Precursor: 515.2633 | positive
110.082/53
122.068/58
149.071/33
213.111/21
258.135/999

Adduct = [2M+H]+
Formula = C13H15N5O
Precursor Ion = C26H31N10O2+
Groups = amide; pyridine
Smiles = Cc1cccc(C(=O)NCc2nnc3n2CCC3)n1
Instrument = Bruker timsTOF Pro 2
Collision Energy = 40 eV
Ccs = 223.4
